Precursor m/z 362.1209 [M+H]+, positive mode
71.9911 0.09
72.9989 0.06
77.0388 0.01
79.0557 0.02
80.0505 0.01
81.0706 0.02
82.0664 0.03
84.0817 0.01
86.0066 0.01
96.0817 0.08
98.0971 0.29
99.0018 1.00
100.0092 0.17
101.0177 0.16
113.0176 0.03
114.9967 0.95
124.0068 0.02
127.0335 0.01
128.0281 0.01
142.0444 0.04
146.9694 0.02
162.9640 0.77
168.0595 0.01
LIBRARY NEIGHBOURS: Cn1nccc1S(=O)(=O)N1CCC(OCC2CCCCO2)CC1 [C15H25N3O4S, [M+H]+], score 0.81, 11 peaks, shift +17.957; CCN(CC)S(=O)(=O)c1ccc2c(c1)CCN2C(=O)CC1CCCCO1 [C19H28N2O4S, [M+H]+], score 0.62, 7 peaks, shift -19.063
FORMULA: C14H23N3O4S2
FRAGMENTS: 162.9640 C3H3N2O2S2+; 101.0177 C3H5N2S+; 100.0092 C3H4N2S+; 99.0018 C3H3N2S+; 98.0971 C6H12N+; 96.0817 C6H10N+; 72.9989 C2H3NS+; 71.9911 C2H2NS+
RDBE: 5
SMILES: CCCOC1CCCN(S(=O)(=O)c2cnc(NC(C)=O)s2)CC1
INSTRUMENT: Bruker timsTOF Pro 2
COLLISION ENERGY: 60 eV
CCS: 182.2
